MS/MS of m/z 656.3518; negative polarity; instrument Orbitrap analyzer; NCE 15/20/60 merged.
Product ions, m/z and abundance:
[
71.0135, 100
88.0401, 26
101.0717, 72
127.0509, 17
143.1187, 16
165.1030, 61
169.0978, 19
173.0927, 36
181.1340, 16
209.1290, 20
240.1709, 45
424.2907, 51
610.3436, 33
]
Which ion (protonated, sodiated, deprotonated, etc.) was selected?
[M+HCOO]-
Enter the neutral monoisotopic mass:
611.3530
Parent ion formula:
C30H50N5O11-
Label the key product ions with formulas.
610.3436 C29H48N5O9-
Can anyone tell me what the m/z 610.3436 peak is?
C29H48N5O9-
List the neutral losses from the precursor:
CH2O2 (formic acid from the adduct) to 610.3436
What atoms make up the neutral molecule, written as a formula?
C29H49N5O9
IHD?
8
Assign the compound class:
Depsipeptides
Detected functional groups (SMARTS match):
lactone; lactam; alcohol; pyrrolidine
Deduced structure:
CCC(C)C1NC(=O)C2CCCN2C(=O)C(CC(O)CO)OC(=O)CCNC(=O)C(C)N(C)C(=O)C(C(C)C)N(C)C1=O
State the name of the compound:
Destruxin Ed1
What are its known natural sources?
Metarhizium anisopliae
